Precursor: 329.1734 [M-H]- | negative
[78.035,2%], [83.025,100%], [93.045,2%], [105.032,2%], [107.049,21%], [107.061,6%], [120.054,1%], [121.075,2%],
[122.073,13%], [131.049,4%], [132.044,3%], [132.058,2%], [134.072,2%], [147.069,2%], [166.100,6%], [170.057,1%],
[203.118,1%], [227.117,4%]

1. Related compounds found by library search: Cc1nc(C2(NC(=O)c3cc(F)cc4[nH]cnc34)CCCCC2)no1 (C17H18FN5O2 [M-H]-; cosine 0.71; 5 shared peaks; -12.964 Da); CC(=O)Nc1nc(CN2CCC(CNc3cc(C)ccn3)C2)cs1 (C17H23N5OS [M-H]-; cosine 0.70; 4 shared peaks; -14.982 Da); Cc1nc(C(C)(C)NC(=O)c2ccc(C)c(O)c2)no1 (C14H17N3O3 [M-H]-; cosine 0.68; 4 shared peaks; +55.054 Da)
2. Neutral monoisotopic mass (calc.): 330.1804
3. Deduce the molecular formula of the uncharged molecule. C16H22N6O2
4. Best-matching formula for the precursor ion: C16H21N6O2-
5. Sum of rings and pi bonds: 9
6. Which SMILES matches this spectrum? CCc1ncc(NC(=O)N2CCCCCC2c2noc(C)n2)cn1
7. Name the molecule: N-(2-ethylpyrimidin-5-yl)-2-(5-methyl-1,2,4-oxadiazol-3-yl)azepane-1-carboxamide
8. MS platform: Bruker timsTOF Pro 2
9. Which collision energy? 60 eV
10. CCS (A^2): 183.9
